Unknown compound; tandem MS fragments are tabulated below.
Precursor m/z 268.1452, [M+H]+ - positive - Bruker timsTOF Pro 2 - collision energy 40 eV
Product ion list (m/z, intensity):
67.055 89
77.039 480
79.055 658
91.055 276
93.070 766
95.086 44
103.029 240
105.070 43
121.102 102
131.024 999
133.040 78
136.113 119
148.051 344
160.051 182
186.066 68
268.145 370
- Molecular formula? C16H17N3O
- Compound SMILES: N#Cc1ccncc1C(=O)N1CC2C3CCC(C3)C2C1
